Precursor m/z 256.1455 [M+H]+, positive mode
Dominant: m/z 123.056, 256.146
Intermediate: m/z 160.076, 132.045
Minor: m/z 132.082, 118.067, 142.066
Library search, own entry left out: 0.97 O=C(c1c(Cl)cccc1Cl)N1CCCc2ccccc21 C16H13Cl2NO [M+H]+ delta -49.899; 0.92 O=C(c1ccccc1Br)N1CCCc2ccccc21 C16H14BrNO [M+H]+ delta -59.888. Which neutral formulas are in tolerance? C12H18FN3O2 (-0.3 ppm), C15H17N3O (+4.2 ppm), C9H19F2N3O3 (-4.8 ppm), C10H17F4N3 (+9.3 ppm); 11 CHNOPSFCl formulas within 10 ppm. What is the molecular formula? C15H17N3O. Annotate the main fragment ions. 160.076 C10H10NO+, 132.045 C8H6NO+, 123.056 C6H7N2O+. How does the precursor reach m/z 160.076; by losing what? C5H8N2. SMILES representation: Cc1c(C(=O)N2CCCc3ccccc32)cnn1C. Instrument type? Bruker timsTOF Pro 2. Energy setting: 20 eV.
